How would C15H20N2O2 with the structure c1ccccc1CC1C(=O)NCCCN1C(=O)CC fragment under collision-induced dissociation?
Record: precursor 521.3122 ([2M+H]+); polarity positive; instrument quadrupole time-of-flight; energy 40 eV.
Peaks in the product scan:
'261.1613': 1000 "C15H21N2O2+", '233.1653': 571 "C14H21N2O+", '205.1343': 554 "C12H17N2O+", '114.0920': 514 "C6H12NO+", '177.1379': 279 "C11H17N2+", '134.0982': 220 "C9H12N+", '216.1392': 81 "C14H18NO+", '215.1578': 56, '218.1157': 32 "C13H16NO2+"
